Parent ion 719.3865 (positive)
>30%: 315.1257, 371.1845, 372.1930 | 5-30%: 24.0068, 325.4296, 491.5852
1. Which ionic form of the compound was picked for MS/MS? [2M+Na]+
2. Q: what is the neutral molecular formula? C18H28N4OS
3. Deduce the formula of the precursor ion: C36H56N8NaO2S2+
4. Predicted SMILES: CN(Cc1cccs1)C(=O)Nc1cc(C(C)(C)C)nn1C(C)(C)C
5. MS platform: Bruker timsTOF Pro 2
6. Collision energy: 60 eV
7. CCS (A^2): 264.6
